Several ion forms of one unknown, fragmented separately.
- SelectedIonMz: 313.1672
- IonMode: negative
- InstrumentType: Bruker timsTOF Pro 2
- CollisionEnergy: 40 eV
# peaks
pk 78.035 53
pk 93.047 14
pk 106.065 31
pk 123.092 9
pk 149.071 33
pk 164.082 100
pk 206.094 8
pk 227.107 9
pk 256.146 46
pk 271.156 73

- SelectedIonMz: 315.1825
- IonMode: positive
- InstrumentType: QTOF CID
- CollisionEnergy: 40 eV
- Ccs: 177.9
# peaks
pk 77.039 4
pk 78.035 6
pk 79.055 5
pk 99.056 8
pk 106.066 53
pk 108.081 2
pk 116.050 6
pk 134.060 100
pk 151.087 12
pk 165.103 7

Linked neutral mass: 314.1745 from 313.1672 as [M-H]-, 314.1752 from 315.1825 as [M+H]+
Formula	C17H22N4O2
Fragments	from the [M-H]- precursor, 271.156 C15H19N4O-; 164.082 C8H10N3O-; 149.071 C8H9N2O-; 106.065 C7H8N-; 78.035 C5H4N-
Smiles	CCc1cnccc1C(=O)NC1CCC(Cc2nnc(C)o2)C1
